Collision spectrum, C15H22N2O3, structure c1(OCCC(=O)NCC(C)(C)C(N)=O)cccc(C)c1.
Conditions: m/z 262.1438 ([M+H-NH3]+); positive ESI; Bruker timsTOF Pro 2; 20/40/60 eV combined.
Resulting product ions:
	65.0386 ... 4
	70.0652 ... 5
	72.0809 ... 55
	77.0388 ... 9
	91.0543 ... 100
	93.0699 ... 14
	98.0604 ... 6
	109.0649 ... 5
	121.0652 ... 61
	126.0918 ... 23
	162.0914 ... 3
	163.0762 ... 75
	175.0760 ... 4
	192.1026 ... 12
	234.1495 ... 52
	262.1439 ... 18
